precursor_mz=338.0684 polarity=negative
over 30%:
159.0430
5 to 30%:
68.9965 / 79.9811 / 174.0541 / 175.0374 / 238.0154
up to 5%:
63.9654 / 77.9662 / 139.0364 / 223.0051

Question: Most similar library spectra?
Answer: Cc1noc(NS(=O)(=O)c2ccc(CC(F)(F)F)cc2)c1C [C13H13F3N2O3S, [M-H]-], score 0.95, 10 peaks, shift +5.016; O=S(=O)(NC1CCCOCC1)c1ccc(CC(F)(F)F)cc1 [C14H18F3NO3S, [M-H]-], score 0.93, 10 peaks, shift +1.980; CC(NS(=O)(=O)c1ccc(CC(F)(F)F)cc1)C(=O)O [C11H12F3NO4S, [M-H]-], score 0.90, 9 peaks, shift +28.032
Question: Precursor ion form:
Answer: [M-H]-
Question: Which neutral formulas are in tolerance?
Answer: C13H16F3NO4S (+1.4 ppm), C12H19Cl2F4NO (-6.8 ppm), C10H16F2N5O2PS (+7.8 ppm), C8H15Cl2N9O2 (+9.1 ppm); 86 CHNOPSFCl formulas within 10 ppm
Question: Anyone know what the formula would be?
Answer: C13H16F3NO4S
Question: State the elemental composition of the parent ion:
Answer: C13H15F3NO4S-
Question: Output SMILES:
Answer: c1cc(S(=O)(=O)NC(C(=O)O)C(C)C)ccc1CC(F)(F)F
Question: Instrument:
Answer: Bruker timsTOF Pro 2
Question: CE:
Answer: 60 eV
Question: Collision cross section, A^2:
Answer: 172.9
